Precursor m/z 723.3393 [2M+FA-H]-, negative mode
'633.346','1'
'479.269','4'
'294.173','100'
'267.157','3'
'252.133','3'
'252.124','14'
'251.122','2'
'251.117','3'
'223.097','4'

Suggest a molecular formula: C18H21N5O2. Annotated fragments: 294.173 C17H20N5-. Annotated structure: CCCn1nccc1C=Cc1cc(C(=O)O)c2cnn(C(C)C)c2n1. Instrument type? Bruker timsTOF Pro 2. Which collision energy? 60 eV. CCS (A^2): 262.2.
